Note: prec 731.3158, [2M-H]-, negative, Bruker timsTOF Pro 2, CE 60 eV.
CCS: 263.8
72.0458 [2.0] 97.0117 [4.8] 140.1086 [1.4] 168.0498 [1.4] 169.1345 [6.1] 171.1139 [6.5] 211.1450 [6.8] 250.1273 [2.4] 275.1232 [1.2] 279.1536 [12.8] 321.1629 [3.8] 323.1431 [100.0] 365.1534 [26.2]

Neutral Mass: 366.1613
Formula: C18H26N2O4S
Fragments: 323.1431 C16H23N2O3S-, 279.1536 C15H23N2OS-, 211.1450 C11H19N2O2-
Groups: carboxylic acid, amide, thiophene
Smiles: N1(C(=O)CCCc2cccs2)CCCC(N(CC(=O)O)C(C)=O)CC1
Name: 2-(N-{1-[4-(thiophen-2-yl)butanoyl]azepan-4-yl}acetamido)acetic acid
